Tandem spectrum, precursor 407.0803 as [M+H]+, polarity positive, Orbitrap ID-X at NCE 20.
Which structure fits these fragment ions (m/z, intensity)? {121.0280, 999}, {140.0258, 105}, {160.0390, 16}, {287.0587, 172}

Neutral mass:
406.0720
How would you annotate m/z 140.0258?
C7H7ClN+
Proposed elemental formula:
C22H15ClN2O4
What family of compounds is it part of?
Benzenoids > Benzene and substituted derivatives > Anilides
Assigned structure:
C1(=O)c2ccccc2C(=O)N1Cc1cc(Cl)ccc1NC(=O)c1ccccc1O
Compound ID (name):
CPPHA
